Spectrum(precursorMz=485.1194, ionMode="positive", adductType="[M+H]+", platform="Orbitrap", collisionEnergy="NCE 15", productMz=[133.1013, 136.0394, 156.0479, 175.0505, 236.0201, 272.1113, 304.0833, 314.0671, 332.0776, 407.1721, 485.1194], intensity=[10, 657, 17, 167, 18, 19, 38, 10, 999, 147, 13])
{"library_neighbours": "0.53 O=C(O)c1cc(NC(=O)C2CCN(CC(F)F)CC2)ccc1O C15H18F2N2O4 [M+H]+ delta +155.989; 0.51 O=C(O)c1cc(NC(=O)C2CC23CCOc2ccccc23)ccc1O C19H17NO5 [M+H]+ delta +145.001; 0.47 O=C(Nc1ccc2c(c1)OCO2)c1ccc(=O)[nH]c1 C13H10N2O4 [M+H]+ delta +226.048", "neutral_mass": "484.1127", "candidate_formulas": "C23H11F3N10 (+0.2 ppm), C12H22ClF4N8O4P (-1.0 ppm), C24H24N2O5S2 (-1.1 ppm), C26H25ClO5S (+2.1 ppm), C17H27ClF5N2O2PS (-3.8 ppm); 227 CHNOPSFCl formulas within 5 ppm", "formula": "C24H24N2O5S2", "rdbe": "14", "class": "Benzenoids > Benzene and substituted derivatives > Benzoic acids and derivatives", "smiles": "Cc1ccc(C=C2SC(=S)N(CCCCCC(=O)Nc3ccc(C(=O)O)c(O)c3)C2=O)cc1"}
